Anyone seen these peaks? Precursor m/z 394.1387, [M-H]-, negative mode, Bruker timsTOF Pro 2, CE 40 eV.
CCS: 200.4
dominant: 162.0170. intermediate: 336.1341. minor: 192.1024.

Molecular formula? C19H20F3N3O3. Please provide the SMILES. CCN(CC)C(=O)c1ccc(NC(=O)COc2cccc(C(F)(F)F)n2)cc1.
